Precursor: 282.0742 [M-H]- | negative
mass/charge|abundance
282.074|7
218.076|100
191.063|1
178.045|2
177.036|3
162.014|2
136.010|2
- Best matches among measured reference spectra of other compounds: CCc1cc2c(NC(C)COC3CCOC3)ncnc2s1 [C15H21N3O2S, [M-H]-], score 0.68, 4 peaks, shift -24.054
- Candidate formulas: C12H17N3OS2 (+0.6 ppm), C12H9N7O2 (-1.0 ppm), C14H15F2NOS (-9.8 ppm); 36 CHNOPSFCl formulas within 10 ppm
- Which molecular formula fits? C12H17N3OS2
- Main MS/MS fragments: 218.076 C11H12N3S-
- Degrees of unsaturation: 6
- Please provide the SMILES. Cc1nc(NCC(C)S(C)=O)c2c(C)csc2n1
- Instrument: Bruker timsTOF Pro 2
- Energy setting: 20 eV
- CCS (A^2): 164.6
